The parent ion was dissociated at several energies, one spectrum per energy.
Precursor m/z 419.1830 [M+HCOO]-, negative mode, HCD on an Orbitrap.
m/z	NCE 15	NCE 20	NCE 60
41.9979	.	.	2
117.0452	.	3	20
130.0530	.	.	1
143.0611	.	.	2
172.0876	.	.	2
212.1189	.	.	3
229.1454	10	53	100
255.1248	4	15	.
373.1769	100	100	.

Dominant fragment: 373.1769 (C21H21N6O-) at low energy, 229.1454 (C13H17N4-) at high energy.
Molecular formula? C21H22N6O. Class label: Benzenoids > Benzene and substituted derivatives > N-phenylureas. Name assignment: Glasdegib. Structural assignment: O=C(Nc1ccc(C#N)cc1)NC1CCN(C)C(c2nc3ccccc3[nH]2)C1.
